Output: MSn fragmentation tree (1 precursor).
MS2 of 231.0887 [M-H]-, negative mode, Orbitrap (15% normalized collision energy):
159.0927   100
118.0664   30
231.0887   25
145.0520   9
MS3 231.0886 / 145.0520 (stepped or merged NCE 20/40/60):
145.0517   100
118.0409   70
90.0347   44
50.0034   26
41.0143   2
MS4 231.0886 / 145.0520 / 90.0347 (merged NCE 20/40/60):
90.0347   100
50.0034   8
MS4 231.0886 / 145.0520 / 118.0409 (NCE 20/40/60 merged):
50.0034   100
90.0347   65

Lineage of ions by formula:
C11H11N4O2-, minus C4H6O2 gives C7H5N4-, minus CHN3 gives C6H4N-
C11H11N4O2-, minus C4H6O2 gives C7H5N4-, minus CHN gives C6H4N3-
- Which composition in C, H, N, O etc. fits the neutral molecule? C11H12N4O2
- Candidate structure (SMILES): CC(C)(C(=O)O)n1cc(-c2ccccn2)nn1
